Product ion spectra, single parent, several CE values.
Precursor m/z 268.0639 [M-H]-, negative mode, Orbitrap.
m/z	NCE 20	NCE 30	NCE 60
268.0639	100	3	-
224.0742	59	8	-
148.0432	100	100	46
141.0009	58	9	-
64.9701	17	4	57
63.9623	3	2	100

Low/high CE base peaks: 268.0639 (C12H14NO4S-) / 63.9623 (O2S-).
- Assign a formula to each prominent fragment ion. 224.0742 C11H14NO2S-; 148.0432 C5H10NO2S-; 141.0009 C6H5O2S-; 64.9701 HO2S-; 63.9623 O2S-
- Which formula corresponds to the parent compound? C12H15NO4S
- Top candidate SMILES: O=C(O)c1cccc(S(=O)(=O)N2CCCCC2)c1
